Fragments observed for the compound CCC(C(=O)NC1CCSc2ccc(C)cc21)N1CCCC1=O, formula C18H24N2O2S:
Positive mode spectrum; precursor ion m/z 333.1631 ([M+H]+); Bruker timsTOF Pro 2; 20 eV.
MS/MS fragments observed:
163.058	100
154.087	21
126.092	18
171.114	7
165.054	6
130.077	3
Collision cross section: 180.6
